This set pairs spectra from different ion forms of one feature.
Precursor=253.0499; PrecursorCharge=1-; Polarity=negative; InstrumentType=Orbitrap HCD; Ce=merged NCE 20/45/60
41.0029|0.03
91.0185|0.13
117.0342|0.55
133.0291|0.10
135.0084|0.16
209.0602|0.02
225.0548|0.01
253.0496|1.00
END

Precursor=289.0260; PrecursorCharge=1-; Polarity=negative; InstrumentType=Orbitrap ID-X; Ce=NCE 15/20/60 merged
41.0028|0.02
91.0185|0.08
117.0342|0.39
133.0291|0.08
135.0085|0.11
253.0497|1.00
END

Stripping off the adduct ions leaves 254.0572 from 253.0499 as [M-H]-, 254.0566 from 289.0260 as [M+Cl]-.
Formula: C15H10O4
Fragments: from the [M+Cl]- precursor, 253.0497 C15H9O4-, 133.0291 C8H5O2-, 117.0342 C8H5O-, 91.0185 C6H3O-
Smiles: O=c1cc(-c2ccc(O)cc2)oc2cccc(O)c12
Name: 4',5-Dihydroxyflavone
